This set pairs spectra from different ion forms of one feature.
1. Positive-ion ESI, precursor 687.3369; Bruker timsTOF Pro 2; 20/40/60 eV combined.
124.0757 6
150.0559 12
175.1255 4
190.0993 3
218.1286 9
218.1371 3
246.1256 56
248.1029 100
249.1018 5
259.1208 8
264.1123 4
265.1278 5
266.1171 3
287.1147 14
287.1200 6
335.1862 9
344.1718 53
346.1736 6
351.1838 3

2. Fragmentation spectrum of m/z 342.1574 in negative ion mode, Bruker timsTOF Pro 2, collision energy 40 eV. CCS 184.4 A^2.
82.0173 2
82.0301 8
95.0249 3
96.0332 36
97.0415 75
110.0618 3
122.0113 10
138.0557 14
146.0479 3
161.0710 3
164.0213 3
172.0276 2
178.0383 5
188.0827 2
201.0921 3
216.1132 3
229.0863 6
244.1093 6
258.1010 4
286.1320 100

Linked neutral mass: 343.1648 from 687.3369 as [2M+H]+, 343.1647 from 342.1574 as [M-H]-
FORMULA	C17H21N5O3
FRAGMENTS	from the [M-H]- precursor, 286.1320 C14H16N5O2-, 244.1093 C13H14N3O2-, 138.0557 C7H8NO2-, 97.0415 C4H5N2O-, 82.0301 C4H4NO-
SMILES	Cc1conc1NC(=O)C1CC(=O)N(C2CC2)C1c1cnn(C)c1C
